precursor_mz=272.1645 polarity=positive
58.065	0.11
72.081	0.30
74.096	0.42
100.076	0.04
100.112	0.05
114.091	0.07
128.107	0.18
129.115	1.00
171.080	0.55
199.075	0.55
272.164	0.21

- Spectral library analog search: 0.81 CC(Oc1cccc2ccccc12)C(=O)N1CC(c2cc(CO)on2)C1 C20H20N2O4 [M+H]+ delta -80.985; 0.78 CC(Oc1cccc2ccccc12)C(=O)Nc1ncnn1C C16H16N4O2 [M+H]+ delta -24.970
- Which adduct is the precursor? [M+H]+
- Calculate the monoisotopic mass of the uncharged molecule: 271.1572
- Formula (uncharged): C17H21NO2
- Assigned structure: CCN(CC)C(=O)C(C)Oc1cccc2ccccc12
- Name: Napropamide
- Instrument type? Orbitrap ID-X
- CE: NCE 20
